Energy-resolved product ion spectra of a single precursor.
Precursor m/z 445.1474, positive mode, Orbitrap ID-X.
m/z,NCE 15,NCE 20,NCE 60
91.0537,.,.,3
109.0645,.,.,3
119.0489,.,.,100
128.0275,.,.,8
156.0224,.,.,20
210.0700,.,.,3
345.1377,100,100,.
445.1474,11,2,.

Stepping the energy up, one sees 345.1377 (C17H21N4O2S+) lose its lead to 119.0489 (C8H7O+).
adduct	[M+H]+
fragments	345.1377 C17H21N4O2S+; 156.0224 C5H6N3OS+; 119.0489 C8H7O+
formula	C20H24N6O2S2
smiles	Cc1cccc(C(=O)NC(c2nnc(SCC(=O)Nc3nccs3)n2C)C(C)C)c1
